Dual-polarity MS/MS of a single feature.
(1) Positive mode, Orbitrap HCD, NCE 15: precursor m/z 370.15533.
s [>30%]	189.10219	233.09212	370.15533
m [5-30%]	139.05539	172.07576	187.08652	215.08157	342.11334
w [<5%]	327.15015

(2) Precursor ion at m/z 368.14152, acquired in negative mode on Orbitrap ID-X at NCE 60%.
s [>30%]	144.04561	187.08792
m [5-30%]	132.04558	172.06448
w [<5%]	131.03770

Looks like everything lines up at 369.1481 from 370.15533 as [M+H]+, 369.1488 from 368.14152 as [M-H]- neutral.
{"formula": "C20H20FN3O3", "fragments": "from the [M-H]- precursor, 187.08792 C11H11N2O-; 172.06448 C10H8N2O-; 144.04561 C9H6NO-; 132.04558 C8H6NO-", "smiles": "COc1cc(F)cc(CNC(=O)N2CCC3(C2)C(=O)Nc2ccccc23)c1"}
